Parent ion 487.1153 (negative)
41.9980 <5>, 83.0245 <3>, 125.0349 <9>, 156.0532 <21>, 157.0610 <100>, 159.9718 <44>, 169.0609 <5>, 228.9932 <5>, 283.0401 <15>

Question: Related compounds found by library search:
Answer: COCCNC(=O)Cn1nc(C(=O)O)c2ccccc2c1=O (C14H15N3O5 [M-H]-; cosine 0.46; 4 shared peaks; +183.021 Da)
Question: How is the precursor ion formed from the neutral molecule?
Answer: [M+HCOO]-
Question: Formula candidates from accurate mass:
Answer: C13H16ClF5N10 (+0.7 ppm), C19H24Cl2N4O4 (-0.8 ppm), C20H27ClF4S2 (-1.8 ppm), C31H19FS (-4.6 ppm); 162 CHNOPSFCl formulas within 5 ppm
Question: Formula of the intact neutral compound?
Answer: C19H24Cl2N4O4
Question: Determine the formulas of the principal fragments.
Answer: 228.9932 C9H7Cl2N2O-; 41.9980 CNO-
Question: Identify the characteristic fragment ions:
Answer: 41.9980 = cyanate
Question: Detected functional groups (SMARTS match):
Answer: amide, imide, methoxy, tertiary amine, urea, benzene ring, piperidine
Question: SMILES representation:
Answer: COCCN1C(=O)CN(C2CCN(CC(=O)Nc3ccc(Cl)c(Cl)c3)CC2)C1=O
Question: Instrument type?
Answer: Orbitrap ID-X
Question: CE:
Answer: 60% (normalized)
